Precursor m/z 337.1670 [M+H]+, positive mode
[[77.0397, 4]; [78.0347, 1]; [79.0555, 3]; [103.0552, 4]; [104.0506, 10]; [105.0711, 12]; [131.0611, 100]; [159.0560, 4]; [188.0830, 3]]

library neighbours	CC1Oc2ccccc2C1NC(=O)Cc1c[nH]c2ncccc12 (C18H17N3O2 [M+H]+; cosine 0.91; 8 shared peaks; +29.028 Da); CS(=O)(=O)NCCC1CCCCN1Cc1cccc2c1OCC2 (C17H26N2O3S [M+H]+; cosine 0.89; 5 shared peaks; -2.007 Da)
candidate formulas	C13H25ClF4N2O (+1.7 ppm), C11H24F4N4OS (-2.9 ppm), C19H20N4O2 (+3.3 ppm), C16H30ClO3P (-7.1 ppm), C12H17FN10O (+7.9 ppm); 41 CHNOPSFCl formulas within 10 ppm
formula	C19H20N4O2
precursor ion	C19H21N4O2+
name	2-{N-[(1R)-1-phenylethyl]-2-{1H-pyrrolo[2,3-b]pyridin-3-yl}acetamido}acetamide
smiles	CC(c1ccccc1)N(CC(N)=O)C(=O)Cc1c[nH]c2ncccc12
instrument	Bruker timsTOF Pro 2
collision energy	60 eV
ccs	183.7
